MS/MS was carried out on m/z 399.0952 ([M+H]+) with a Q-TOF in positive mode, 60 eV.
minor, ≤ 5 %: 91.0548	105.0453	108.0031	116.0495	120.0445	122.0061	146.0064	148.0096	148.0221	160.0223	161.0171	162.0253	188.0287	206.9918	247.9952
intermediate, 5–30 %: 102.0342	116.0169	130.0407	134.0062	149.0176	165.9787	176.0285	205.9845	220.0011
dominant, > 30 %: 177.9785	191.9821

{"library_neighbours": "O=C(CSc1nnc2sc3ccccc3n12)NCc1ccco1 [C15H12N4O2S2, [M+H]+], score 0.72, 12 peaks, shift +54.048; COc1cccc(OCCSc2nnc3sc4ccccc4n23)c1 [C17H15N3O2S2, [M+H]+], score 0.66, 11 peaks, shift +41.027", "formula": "C19H18N4O2S2", "fragments": "247.9952 C10H6N3OS2+; 220.0011 C9H6N3S2+; 205.9845 C8H4N3S2+; 176.0285 C8H6N3S+; 116.0169 C4H6NOS+; 91.0548 C7H7+", "smiles": "c1cc(C)cc(OCCNC(=O)CSc2nnc3sc4ccccc4n23)c1"}
